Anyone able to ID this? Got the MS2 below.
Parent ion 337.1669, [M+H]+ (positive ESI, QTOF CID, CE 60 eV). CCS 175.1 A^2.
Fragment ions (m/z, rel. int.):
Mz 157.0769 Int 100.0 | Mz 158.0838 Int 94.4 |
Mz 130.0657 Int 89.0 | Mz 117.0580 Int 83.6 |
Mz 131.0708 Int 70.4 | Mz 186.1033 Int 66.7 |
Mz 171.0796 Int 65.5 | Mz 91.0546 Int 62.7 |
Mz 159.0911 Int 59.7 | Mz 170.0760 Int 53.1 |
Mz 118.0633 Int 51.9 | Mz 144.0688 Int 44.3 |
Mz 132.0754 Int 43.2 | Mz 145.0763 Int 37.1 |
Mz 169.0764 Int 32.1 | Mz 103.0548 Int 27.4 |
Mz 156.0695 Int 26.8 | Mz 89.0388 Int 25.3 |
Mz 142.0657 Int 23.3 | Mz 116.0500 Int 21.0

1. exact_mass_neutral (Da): 336.1586
2. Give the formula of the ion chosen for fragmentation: C19H21N4O2+
3. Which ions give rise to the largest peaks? 158.0838 C10H10N2+; 157.0769 C10H9N2+; 130.0657 C9H8N+
4. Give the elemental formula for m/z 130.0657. C9H8N+
5. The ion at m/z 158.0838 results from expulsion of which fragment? C9H11N2O2
6. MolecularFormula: C19H20N4O2
7. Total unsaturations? 12
8. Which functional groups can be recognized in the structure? amide; methoxy; aniline nitrogen; benzene ring; pyrazole
9. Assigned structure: COc1cccc(NC(=O)CNc2cc(-n3cccn3)ccc2C)c1
10. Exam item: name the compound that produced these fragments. N-(3-methoxyphenyl)-2-{[2-methyl-5-(1H-pyrazol-1-yl)phenyl]amino}acetamide
